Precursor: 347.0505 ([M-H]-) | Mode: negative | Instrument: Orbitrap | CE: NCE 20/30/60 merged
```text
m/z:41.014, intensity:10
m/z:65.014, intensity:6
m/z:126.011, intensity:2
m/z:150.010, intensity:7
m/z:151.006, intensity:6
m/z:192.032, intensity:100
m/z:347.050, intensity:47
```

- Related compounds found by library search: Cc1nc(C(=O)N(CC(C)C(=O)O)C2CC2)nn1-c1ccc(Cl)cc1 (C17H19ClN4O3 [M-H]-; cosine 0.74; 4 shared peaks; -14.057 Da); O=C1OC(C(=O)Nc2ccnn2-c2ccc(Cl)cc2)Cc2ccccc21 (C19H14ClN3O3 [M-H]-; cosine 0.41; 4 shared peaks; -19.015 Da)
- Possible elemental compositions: C10H13ClN6O6 (-2.1 ppm), C16H11ClF2N4O (-3.4 ppm), C10H15ClF6O4 (+4.2 ppm); 69 CHNOPSFCl formulas within 5 ppm
- So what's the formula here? C16H11ClF2N4O
- Output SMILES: Cc1nc(C(=O)Nc2cc(F)cc(F)c2)nn1-c1cccc(Cl)c1
